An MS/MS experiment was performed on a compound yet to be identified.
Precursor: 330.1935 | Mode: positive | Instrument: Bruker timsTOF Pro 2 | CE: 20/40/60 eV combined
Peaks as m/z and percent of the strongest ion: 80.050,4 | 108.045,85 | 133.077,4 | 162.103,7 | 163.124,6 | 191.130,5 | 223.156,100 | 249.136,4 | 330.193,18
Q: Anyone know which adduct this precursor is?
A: [M+H]+
Q: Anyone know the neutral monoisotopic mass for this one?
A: 329.1852
Q: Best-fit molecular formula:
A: C17H23N5O2
Q: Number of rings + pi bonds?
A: 9
Q: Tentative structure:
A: C1C(C2CC2)C(c2nc(COC)n[nH]2)CN1C(=O)c1cc[nH]c1C
